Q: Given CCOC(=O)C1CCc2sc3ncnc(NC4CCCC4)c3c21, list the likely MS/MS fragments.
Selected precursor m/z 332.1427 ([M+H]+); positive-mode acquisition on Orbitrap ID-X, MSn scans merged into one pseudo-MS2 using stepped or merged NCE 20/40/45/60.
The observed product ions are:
strong (>30%): 146.006 [C8H4NS+] 190.043 [C9H8N3S+] 236.049 [C10H10N3O2S+] 264.080 [C12H14N3O2S+] 332.141 [C17H22N3O2S+]
medium (5-30%): 115.054 140.049 148.021 163.032 [C8H7N2S+] 167.060 173.017 [C9H5N2S+] 258.106 [C14H16N3S+] 260.118 304.111 [C15H18N3O2S+]
weak (<5%): 121.010
